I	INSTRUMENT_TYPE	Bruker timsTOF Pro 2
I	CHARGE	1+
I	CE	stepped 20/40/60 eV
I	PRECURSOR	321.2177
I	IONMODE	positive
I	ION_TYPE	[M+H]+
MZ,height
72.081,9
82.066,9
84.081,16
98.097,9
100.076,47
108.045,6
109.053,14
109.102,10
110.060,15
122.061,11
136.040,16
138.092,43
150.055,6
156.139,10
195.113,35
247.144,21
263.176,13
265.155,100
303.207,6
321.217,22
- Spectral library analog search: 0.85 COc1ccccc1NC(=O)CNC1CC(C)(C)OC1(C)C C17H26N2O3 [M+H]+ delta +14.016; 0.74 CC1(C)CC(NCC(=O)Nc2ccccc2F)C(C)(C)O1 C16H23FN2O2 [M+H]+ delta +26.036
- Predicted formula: C18H28N2O3
- Major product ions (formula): 265.155 C14H21N2O3+; 247.144 C14H19N2O2+; 195.113 C10H15N2O2+; 138.092 C8H12NO+; 136.040 C7H6NO2+; 110.060 C6H8NO+; 100.076 C5H10NO+; 84.081 C5H10N+
- Annotation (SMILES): CCOc1ccccc1NC(=O)CNC1CC(C)(C)OC1(C)C
- Identify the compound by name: N-(2-ethoxyphenyl)-2-[(2,2,5,5-tetramethyloxolan-3-yl)amino]acetamide
